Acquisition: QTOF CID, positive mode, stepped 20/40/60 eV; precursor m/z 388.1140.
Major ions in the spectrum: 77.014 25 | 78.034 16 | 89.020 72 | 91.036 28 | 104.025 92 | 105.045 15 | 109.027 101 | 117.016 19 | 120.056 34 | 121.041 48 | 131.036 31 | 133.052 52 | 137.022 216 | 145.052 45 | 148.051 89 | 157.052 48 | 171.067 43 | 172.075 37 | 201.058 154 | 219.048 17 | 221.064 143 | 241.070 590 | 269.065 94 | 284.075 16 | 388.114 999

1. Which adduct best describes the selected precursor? [M+H]+
2. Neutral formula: C17H12F3N7O
3. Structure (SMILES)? N#Cc1nccc(N2CCC(c3nc(-c4cccnc4)no3)(C(F)(F)F)C2)n1
